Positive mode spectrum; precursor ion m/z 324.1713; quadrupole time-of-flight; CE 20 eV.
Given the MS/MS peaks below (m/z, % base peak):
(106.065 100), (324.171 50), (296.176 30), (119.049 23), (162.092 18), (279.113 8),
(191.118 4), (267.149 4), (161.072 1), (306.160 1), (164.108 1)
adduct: [M+H]+
neutral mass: 323.1634
precursor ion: C19H22N3O2+
fragments: 296.176 C18H22N3O+, 119.049 C8H7O+, 106.065 C7H8N+
neutral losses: CO (carbon monoxide) to 296.176
formula: C19H21N3O2
rdbe: 11
groups: amide, lactam, tertiary amine, benzene ring
smiles: CN(C)C(=O)c1cccc(CN2CC(=O)Nc3ccccc3C2)c1
